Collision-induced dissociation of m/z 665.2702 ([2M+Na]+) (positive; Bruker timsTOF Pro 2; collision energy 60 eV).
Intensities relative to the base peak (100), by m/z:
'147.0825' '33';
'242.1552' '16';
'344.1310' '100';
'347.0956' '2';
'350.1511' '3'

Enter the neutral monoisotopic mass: 321.1399. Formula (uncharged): C17H23NO3S. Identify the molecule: 3-{cyclopropyl[2-(2,3-dihydro-1-benzofuran-5-yl)ethyl]amino}-1lambda6-thiolane-1,1-dione. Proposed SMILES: O=S1(=O)CCC(N(CCc2ccc3c(c2)CCO3)C2CC2)C1.
